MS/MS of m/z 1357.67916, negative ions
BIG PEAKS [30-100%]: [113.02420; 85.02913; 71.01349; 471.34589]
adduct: [M-H]-
formula: C67H106O28
fragments: 471.34589 C30H47O4-, 113.02420 C5H5O3-, 85.02913 C4H5O2-, 71.01349 C3H3O2-
class: Lipids and lipid-like molecules > Prenol lipids > Terpene glycosides
smiles: C=CC(C)(O)CCC=C(C)C(=O)OC1CC2(C(=O)O)CCC3(C)C(=CCC4C5(C)CCC(OC6OC(COC7OCC(O)C(O)C7O)C(O)C(OC7OCC(O)C(O)C7O)C6OC6OC(CO)C(O)C(O)C6OC6OCC(O)C(O)C6O)C(C)(C)C5CCC43C)C2CC1(C)C
instrument: Orbitrap ID-X
collision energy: 60% (normalized)
